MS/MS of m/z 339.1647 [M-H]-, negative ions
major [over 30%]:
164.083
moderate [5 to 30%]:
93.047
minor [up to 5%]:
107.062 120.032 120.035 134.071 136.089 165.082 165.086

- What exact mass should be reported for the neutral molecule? 340.1711
- Which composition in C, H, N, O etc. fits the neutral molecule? C16H22F2N4O2
- Identify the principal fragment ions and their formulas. 164.083 C8H10N3O-
- Neutral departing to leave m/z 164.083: C8H11F2NO
- Which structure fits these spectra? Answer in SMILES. CN(C)C(=O)c1ccnc(NC(=O)NCCC2CCC(F)(F)C2)c1
- Instrument: Bruker timsTOF Pro 2
- CE: 40 eV
- Collision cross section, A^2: 185.9
